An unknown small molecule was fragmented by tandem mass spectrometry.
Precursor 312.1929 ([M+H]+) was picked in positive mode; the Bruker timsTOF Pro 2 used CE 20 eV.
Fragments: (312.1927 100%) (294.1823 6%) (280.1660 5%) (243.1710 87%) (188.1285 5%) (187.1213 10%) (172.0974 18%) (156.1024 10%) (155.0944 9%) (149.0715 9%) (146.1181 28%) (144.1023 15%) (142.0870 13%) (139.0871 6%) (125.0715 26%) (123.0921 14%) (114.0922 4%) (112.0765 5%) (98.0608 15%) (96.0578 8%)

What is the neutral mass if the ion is [M+H]+? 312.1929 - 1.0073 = 311.1856 Da.
Mass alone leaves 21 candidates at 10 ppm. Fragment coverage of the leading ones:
C15H25N3O4 +3.6 ppm, 100%
C9H26N7O3P +6.9 ppm, 81%
C10H23F2N7O2 -8.1 ppm, 66%
C11H27FN5O2P -9.7 ppm, 66%
Of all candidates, C15H25N3O4 explains the product ions best (+3.6 ppm, RDBE 5).
Key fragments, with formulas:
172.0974 C8H14NO3+, loss of C7H12N2O
146.1181 C7H16NO2+, loss of C8H10N2O2
144.1023 C7H14NO2+, loss of C8H12N2O2
125.0715 C6H9N2O+, loss of C9H17NO3
98.0608 C5H8NO+, loss of C10H18N2O3
Product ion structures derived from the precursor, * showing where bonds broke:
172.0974 *C(=O)N1CC(OC)CC1COC
146.1181 *N1CC(OC)CC1COC
144.1023 *N1CC(OC)CC1COC
125.0715 *Oc1c(C)nn(C)c1C
What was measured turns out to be COCC1CC(OC)CN1C(=O)COc1c(C)nn(C)c1C, i.e. C15H25N3O4.
